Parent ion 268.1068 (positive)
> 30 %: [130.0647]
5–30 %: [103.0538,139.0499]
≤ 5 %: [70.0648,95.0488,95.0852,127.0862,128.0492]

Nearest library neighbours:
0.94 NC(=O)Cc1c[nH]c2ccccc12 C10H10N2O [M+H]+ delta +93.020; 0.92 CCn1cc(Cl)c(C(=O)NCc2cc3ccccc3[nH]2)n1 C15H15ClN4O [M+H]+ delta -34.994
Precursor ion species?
[M+H]+
Formula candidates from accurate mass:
C8H10FN9O (+1.1 ppm), C7H14F5N3O2 (-4.1 ppm), C15H13N3O2 (-4.7 ppm); 11 CHNOPSFCl formulas within 5 ppm
Provide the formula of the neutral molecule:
C15H13N3O2
What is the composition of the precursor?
C15H14N3O2+
What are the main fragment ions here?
139.0499 C6H7N2O2+; 130.0647 C9H8N+
Equivalents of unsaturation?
11
What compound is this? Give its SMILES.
O=C(NCc1cc2ccccc2[nH]1)c1cc[nH]c(=O)c1
Which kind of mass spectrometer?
Orbitrap ID-X
Collision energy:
60% (normalized)
